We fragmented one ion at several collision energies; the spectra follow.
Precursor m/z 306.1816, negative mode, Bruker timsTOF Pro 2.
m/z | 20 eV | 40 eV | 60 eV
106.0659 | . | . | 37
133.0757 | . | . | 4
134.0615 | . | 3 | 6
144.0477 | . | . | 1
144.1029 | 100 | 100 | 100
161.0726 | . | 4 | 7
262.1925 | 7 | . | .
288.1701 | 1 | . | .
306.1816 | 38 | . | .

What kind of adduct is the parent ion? [M-H]-
What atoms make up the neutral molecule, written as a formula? C16H25N3O3
SMILES: CC(C)(C)CN(CC(=O)O)C(=O)Cc1cnn2c1CCCC2
Record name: 2-[N-(2,2-dimethylpropyl)-2-{4H,5H,6H,7H-pyrazolo[1,5-a]pyridin-3-yl}acetamido]acetic acid
